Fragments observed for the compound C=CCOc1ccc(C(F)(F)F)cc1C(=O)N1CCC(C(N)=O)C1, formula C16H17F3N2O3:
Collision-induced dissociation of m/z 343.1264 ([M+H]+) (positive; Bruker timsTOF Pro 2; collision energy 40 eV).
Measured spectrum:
<pre>
m/z 98.060 (0.13) "C5H8NO+"
m/z 133.045 (0.27)
m/z 145.045 (0.10)
m/z 153.052 (0.26) "C9H7F2+"
m/z 165.051 (0.35) "C10H7F2+"
m/z 173.021 (0.12) "C8H4F3O+"
m/z 173.058 (0.27) "C9H8F3+"
m/z 181.047 (0.17)
m/z 189.017 (0.26) "C8H4F3O2+"
m/z 201.017 (1.00) "C9H4F3O2+"
m/z 201.053 (0.30) "C10H8F3O+"
m/z 229.048 (0.34) "C11H8F3O2+"
</pre>
Collision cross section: 174.9
